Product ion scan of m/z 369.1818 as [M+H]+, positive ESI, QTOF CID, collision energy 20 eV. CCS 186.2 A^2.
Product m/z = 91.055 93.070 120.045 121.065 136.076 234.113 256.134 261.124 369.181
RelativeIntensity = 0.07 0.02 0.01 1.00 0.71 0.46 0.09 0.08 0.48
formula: C21H24N2O4
fragments: 261.124 C14H17N2O3+, 234.113 C13H16NO3+, 136.076 C8H10NO+, 121.065 C8H9O+, 91.055 C7H7+
smiles: COc1ccccc1CN(C)C(=O)C1CC(=O)N(c2ccccc2OC)C1
